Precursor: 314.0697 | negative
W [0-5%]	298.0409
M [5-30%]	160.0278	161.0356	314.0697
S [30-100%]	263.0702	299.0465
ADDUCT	[M-H]-
NEUTRAL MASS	315.0775
FORMULA	C16H14ClN3O2
PRECURSOR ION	C16H13ClN3O2-
FRAGMENTS	299.0465 C15H10ClN3O2-, 263.0702 C15H9N3O2-, 161.0356 C8H5N2O2-
SMILES	COc1c(NCc2cccc(C#N)c2)cc(Cl)cc1C(N)=O
INSTRUMENT	Bruker timsTOF Pro 2
COLLISION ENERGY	20 eV
CCS	185.7
